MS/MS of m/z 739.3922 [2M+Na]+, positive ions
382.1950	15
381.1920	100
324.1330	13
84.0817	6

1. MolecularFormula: C19H26N4O3
2. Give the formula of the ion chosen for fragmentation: C38H52N8NaO6+
3. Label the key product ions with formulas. 324.1330 C16H19N3NaO3+; 84.0817 C5H10N+
4. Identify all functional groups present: amide, methoxy, tertiary amine, benzene ring, piperidine
5. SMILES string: n1nc(C2CCCCN2C(=O)Cc2ccc(OC)cc2)oc1CN(C)C
6. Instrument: Bruker timsTOF Pro 2
7. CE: 60 eV
8. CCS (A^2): 268.2
